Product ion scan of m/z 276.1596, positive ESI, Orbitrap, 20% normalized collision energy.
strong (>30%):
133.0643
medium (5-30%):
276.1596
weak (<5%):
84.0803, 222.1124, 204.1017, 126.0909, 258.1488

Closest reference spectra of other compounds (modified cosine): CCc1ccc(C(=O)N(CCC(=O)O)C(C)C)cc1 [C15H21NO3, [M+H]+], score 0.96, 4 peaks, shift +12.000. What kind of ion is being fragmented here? [M+H]+. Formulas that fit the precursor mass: C16H21NO3 (+0.7 ppm), C14H23F2NS (+1.4 ppm), C13H22FNO4 (-3.5 ppm), C11H22ClN5O (+3.8 ppm), C10H22N5O2P (+4.4 ppm); 6 CHNOPSFCl formulas within 5 ppm. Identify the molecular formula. C16H21NO3. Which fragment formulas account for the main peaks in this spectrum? 222.1124 C12H16NO3+; 133.0643 C9H9O+; 84.0803 C5H10N+. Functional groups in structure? carboxylic acid, amide, benzene ring. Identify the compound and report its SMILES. Cc1ccc(C(=O)N(CCC(=O)O)CC2CC2)cc1C.
